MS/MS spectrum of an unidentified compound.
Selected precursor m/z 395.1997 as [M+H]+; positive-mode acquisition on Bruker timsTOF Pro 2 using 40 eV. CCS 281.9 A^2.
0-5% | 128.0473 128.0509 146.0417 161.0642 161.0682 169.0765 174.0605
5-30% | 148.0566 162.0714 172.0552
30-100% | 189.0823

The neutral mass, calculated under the [M+H]+ assumption, is 395.1997 - 1.0073 = 394.1924 Da.
Mass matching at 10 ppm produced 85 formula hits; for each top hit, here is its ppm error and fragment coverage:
C20H30N2O4S -0.5 ppm, 99%
C18H24F2N6O2 -1.2 ppm, 99%
C21H23FN6O +1.7 ppm, 99%
Fragment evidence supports C21H23FN6O and C20H30N2O4S equally; accepted formula C21H23FN6O at +1.7 ppm with RDBE 13.
Key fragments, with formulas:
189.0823 C11H10FN2+, loss of C10H14N4O
174.0605 C10H7FN2+, loss of C11H17N4O
172.0552 C11H7FN+, loss of C10H17N5O
Portions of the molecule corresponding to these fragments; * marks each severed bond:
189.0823 *C(c1ccc(F)cc1)c1ccn(C)n1
174.0605 *C(c1ccc(F)cc1)c1ccn(*)n1
Structure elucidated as c1cn(C)nc1C(NC(=O)N1CCC(c2ccncn2)CC1)c1ccc(F)cc1; its formula is C21H23FN6O.
This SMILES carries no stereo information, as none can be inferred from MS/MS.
